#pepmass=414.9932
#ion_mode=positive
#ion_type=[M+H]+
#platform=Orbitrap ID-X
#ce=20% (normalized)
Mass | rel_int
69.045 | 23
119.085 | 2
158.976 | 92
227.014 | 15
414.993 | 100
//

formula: C18H14Cl4N2O
fragments: 227.014 C10H9Cl2N2+, 158.976 C7H5Cl2+, 69.045 C3H5N2+
class: Benzene and substituted derivatives / Benzylethers
name: Isoconazole
smiles: Clc1ccc(C(Cn2ccnc2)OCc2c(Cl)cccc2Cl)c(Cl)c1
